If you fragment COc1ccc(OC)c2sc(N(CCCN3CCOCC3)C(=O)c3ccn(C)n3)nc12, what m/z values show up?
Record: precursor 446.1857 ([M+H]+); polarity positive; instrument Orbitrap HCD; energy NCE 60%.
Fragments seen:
  109.0392 100
  128.1066 22
  127.0498 14
  100.0753 12
  126.0909 3
  221.0378 3
  329.0700 3
